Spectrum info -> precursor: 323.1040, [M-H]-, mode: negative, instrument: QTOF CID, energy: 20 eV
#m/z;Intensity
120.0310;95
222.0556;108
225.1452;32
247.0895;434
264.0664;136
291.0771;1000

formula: C18H16N2O4
groups: ester, amide, methoxy, benzene ring
smiles: c1(C(=O)NC(C(=O)OC)c2ccc3ccccc3c2)cc(C)no1
